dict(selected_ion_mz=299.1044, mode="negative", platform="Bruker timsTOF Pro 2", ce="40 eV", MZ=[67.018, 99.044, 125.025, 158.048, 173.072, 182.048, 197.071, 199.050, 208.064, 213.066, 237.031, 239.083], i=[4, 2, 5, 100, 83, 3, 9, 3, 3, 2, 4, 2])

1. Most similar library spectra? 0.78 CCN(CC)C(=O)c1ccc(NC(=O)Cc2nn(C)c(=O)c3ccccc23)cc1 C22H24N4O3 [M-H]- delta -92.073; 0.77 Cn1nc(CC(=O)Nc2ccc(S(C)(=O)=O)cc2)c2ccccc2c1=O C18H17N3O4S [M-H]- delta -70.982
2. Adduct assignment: [M-H]-
3. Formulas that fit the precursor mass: C16H16N2O4 (+2.2 ppm), C12H22ClFO5 (-7.7 ppm), C13H20N2O4S (-9.0 ppm); 42 CHNOPSFCl formulas within 10 ppm
4. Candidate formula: C16H16N2O4
5. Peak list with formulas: 197.071 C12H9N2O-; 173.072 C10H9N2O-; 158.048 C9H6N2O-; 125.025 C6H5O3-; 67.018 C4H3O-
6. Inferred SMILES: COC(=O)C1CC1C(=O)Nc1cccc2c(=O)n(C)ccc12
